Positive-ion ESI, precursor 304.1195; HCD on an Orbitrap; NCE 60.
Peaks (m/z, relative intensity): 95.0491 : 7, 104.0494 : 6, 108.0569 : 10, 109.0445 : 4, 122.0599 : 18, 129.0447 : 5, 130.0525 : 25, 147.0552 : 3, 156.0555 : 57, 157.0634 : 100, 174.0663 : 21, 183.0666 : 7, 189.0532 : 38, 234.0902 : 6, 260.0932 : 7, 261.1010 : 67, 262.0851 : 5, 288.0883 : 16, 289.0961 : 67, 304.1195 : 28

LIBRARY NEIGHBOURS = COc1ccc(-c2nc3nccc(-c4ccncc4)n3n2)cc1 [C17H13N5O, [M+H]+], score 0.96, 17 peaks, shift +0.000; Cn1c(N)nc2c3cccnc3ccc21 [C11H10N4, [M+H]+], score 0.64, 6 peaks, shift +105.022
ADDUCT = [M+H]+
FORMULA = C17H13N5O
PRECURSOR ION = C17H14N5O+
FRAGMENTS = 289.0961 C16H11N5O+; 288.0883 C16H10N5O+; 108.0569 C7H8O+
NEUTRAL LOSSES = CH3 (a methyl radical) to 289.0961
SMILES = COc1ccc(-c2nc3nccc(-c4cccnc4)n3n2)cc1
